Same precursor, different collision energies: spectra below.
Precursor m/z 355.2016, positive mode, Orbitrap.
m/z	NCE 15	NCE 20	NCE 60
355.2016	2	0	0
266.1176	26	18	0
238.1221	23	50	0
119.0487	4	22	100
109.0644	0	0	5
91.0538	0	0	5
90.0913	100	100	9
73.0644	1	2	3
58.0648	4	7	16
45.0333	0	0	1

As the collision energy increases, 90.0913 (C4H12NO+) gives way to 119.0487 (C8H7O+) as the dominant ion.
Q: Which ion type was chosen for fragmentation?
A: [M+H]+
Q: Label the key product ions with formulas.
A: 266.1176 C17H16NO2+, 238.1221 C16H16NO+, 119.0487 C8H7O+, 90.0913 C4H12NO+, 58.0648 C3H8N+
Q: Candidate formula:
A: C21H26N2O3
Q: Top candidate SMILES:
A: COCCCNC(=O)C(Cc1ccccc1)NC(=O)c1ccc(C)cc1
